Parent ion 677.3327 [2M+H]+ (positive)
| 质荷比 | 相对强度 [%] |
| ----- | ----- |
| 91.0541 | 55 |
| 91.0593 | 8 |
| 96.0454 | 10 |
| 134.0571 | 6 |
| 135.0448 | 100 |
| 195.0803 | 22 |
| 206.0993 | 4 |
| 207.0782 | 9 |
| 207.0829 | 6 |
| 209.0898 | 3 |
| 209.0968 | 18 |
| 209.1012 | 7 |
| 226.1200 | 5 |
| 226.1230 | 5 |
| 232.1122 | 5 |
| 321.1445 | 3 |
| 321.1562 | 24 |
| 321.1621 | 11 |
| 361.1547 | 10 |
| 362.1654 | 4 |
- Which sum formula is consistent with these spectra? C20H22N2O3
- Identify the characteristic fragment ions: 91.0541 = benzyl/tropylium
- Substructure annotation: amide; lactam; alcohol; benzene ring
- Assigned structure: O=C(NCC1CC(=O)N(Cc2ccccc2)C1)c1cccc(CO)c1
- Identify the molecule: N-[(1-benzyl-5-oxopyrrolidin-3-yl)methyl]-3-(hydroxymethyl)benzamide
- Instrument: Bruker timsTOF Pro 2
- CE: 60 eV
- Collision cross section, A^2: 253.5
